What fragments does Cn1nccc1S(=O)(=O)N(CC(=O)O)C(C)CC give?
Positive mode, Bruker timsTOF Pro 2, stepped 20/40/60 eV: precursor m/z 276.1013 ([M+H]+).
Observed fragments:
81.0455 (24)
82.0533 (25)
83.0609 (8)
97.0403 (4)
145.0075 (20)
147.0234 (9)
163.0182 (9)
174.0343 (69)
220.0396 (100)
276.1017 (53)
Ion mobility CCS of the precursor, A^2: 156.0
